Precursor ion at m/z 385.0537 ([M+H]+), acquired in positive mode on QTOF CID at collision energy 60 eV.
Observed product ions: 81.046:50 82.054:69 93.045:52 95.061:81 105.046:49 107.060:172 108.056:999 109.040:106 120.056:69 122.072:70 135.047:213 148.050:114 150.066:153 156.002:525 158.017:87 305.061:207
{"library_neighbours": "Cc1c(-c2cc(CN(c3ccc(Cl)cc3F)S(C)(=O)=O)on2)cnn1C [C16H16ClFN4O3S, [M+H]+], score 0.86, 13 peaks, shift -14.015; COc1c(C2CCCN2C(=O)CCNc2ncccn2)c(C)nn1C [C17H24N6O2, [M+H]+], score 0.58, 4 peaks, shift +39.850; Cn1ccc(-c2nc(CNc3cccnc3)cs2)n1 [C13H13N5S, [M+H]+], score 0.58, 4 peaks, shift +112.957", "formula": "C15H14ClFN4O3S", "smiles": "Cn1cc(-c2cc(CN(c3ccc(Cl)cc3F)S(C)(=O)=O)on2)cn1", "name": "N-(4-chloro-2-fluorophenyl)-N-{[3-(1-methyl-1H-pyrazol-4-yl)-1,2-oxazol-5-yl]methyl}methanesulfonamide"}
